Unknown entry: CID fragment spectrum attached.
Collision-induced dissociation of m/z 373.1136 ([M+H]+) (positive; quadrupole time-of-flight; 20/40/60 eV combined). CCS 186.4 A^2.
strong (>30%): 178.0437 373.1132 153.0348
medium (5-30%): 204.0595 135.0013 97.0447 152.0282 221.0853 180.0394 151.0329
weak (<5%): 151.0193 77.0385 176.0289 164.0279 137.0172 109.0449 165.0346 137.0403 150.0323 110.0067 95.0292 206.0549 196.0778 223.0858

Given [M+H]+, one obtains M = 373.1136 - 1.0073 = 372.1063 Da.
Elemental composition C18H17FN4O2S (+1.9 ppm, RDBE 12), picked from 131 formulas within 10 ppm.
Interpreting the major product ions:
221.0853 C10H13N4S+, loss of C8H5FO2
204.0595 C10H10N3S+, loss of C8H8FNO2
178.0437 C8H8N3S+, loss of C10H10FNO2
153.0348 C8H6FO2+, loss of C10H12N4S
152.0282 C6H6N3S+, loss of C12H12FNO2
151.0193 C8H4FO2+, loss of C10H14N4S
135.0013 C6H3N2S+, loss of C12H15FN2O2
97.0447 C6H6F+, loss of C12H12N4O2S
77.0385 C6H5+, loss of C12H13FN4O2S; phenyl
Substructure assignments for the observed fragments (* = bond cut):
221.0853 *N1CCN(c2ncnc3sccc23)CC1
204.0595 *CCN(CC*)c1ncnc2sccc12
153.0348 *Cc1ccc(F)cc1C(=O)O
152.0282 *N(*)c1ncnc2sccc12
Identified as OC(=O)c1cc(F)ccc1CN1CCN(c2ncnc3sccc23)CC1 (molecular formula C18H17FN4O2S).
